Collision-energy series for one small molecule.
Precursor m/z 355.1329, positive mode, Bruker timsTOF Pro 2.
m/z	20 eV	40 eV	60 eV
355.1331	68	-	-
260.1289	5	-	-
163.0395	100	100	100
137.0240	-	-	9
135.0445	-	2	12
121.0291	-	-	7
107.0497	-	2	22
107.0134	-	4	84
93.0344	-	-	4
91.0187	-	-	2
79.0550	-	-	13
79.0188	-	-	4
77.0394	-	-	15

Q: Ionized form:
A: [M+H]+
Q: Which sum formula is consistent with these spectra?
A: C16H22N2O5S
Q: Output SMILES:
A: CS(=O)(=O)NC1CCCC1CNC(=O)c1cccc2c1OCCO2
